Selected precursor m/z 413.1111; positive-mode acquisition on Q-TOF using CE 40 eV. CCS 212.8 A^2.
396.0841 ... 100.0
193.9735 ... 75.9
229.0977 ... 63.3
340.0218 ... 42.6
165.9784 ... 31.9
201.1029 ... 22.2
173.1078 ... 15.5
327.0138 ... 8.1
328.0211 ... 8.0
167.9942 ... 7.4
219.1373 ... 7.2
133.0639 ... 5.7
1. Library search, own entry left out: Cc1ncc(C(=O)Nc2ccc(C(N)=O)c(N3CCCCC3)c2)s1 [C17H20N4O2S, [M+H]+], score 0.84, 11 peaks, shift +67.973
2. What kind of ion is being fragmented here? [M+H]+
3. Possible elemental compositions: C17H21N2O8P (+0.7 ppm), C20H20N4O2S2 (+2.6 ppm), C20H14F6N2O (+6.8 ppm), C16H24Cl2F2N4S (-6.9 ppm); 246 CHNOPSFCl formulas within 10 ppm
4. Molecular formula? C20H20N4O2S2
5. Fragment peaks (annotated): 396.0841 C20H18N3O2S2+, 229.0977 C13H13N2O2+, 193.9735 C8H4NOS2+
6. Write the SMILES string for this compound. NC(=O)c1ccc(NC(=O)c2cnc(-c3ccsc3)s2)cc1N1CCCCC1
